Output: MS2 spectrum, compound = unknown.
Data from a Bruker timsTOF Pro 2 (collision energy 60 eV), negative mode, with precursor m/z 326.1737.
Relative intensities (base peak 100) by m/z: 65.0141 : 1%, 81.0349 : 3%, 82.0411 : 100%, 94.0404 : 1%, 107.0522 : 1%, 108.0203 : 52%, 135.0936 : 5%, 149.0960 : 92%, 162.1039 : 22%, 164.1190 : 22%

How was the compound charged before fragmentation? [M-H]-. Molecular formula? C16H21N7O. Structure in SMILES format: Cn1nc(C2CCCC2)cc1NC(=O)Nc1ccn(CCC#N)n1.
